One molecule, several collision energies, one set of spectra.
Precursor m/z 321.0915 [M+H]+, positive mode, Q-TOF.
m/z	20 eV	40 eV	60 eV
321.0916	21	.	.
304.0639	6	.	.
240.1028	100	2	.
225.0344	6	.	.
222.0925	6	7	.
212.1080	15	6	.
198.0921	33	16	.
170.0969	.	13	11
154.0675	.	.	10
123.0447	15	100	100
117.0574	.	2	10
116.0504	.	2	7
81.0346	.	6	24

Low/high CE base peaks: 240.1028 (C15H14NO2+) / 123.0447 (C7H7O2+).
Fragments	240.1028 C15H14NO2+, 212.1080 C14H14NO+, 198.0921 C13H12NO+, 170.0969 C12H12N+, 123.0447 C7H7O2+, 81.0346 C5H5O+
Formula	C15H16N2O4S
Smiles	Cc1cc(C(=O)N2CCc3ccc(S(N)(=O)=O)cc32)c(C)o1
